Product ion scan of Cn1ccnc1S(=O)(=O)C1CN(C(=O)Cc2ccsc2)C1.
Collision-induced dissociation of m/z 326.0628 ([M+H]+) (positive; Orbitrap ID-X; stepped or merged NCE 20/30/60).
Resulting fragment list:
less abundant (5-30%): 56.0493 [C3H6N+] / 95.0601 / 125.0707 / 138.1024 / 139.0864 | abundant (30-100%): 83.0601 [C4H7N2+] / 97.0103 [C5H5S+] / 121.0758 / 185.0379 [C7H9N2O2S+] / 202.0645 [C7H12N3O2S+] / 262.1009 / 326.0625 [C13H16N3O3S2+]
